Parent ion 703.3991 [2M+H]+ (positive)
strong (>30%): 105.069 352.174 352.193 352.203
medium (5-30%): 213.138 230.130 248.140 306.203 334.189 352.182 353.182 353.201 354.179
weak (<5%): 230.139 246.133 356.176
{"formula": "C21H25N3O2", "rdbe": "11", "smiles": "Cc1ccccc1CN(Cc1ccccn1)C(=O)C1CCCCC(=O)N1", "name": "N-[(2-methylphenyl)methyl]-7-oxo-N-[(pyridin-2-yl)methyl]azepane-2-carboxamide", "instrument": "Bruker timsTOF Pro 2", "collision_energy": "40 eV", "ccs": "269.3"}
